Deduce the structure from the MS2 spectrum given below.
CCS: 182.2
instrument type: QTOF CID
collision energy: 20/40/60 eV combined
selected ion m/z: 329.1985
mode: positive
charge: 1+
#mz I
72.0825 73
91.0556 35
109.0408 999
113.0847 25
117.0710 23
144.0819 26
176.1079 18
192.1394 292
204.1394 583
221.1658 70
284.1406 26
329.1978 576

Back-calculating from [M+H]+, 329.1985 - 1.0073 yields a neutral mass of 328.1912 Da.
Q: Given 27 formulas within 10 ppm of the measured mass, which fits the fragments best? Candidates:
C15H25FN4O3 +0.5 ppm, 99%
C16H29N2O3P -1.1 ppm, 99%
C18H24N4O2 +4.0 ppm, 100%
C13H25ClN8 +6.6 ppm, 98%
C11H21FN10O +8.7 ppm, 100%
Parsimony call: C18H24N4O2 (+4.0 ppm, RDBE 9) beats C11H21FN10O, which covers the fragments equally but needs more heteroatom kinds.
Product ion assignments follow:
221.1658 C13H21N2O+, loss of C5H4N2O
204.1394 C13H18NO+, loss of C5H7N3O
192.1394 C12H18NO+, loss of C6H7N3O
109.0408 C5H5N2O+, loss of C13H20N2O
91.0556 C7H7+, loss of C11H18N4O2; benzyl/tropylium
72.0825 C4H10N+, loss of C14H15N3O2
Match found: C18H24N4O2 / CCN1CCOC(CNC(=O)c2cn[nH]c2C)C1c1ccccc1
